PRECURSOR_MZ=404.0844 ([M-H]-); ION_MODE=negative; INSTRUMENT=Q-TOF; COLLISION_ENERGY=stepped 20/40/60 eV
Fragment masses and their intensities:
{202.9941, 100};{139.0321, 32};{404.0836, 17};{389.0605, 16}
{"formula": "C19H20ClN3O3S", "groups": "sulfonamide; benzene ring; pyrazole; aryl chloride", "smiles": "Cc1cc(S(=O)(=O)Nc2c(C)n(C)n(-c3ccccc3)c2=O)c(C)cc1Cl"}
